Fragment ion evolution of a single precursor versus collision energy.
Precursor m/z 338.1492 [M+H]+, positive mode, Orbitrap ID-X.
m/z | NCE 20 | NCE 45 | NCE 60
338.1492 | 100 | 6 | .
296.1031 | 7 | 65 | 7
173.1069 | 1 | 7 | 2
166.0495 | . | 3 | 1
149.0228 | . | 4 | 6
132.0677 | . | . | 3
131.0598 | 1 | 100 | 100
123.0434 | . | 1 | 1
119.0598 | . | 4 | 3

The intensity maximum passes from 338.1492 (C19H20N3O3+) at low energy to 131.0598 (C8H7N2+) at high energy.
Determine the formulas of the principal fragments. 296.1031 C16H14N3O3+; 131.0598 C8H7N2+. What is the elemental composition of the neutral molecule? C19H19N3O3. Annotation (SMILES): CC(C)n1cnc2cc(CNC(=O)c3ccc4c(c3)OCO4)ccc21. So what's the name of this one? N-{[1-(PROPAN-2-YL)-1H-1,3-BENZODIAZOL-5-YL]METHYL}-2H-1,3-BENZODIOXOLE-5-CARBOXAMIDE.
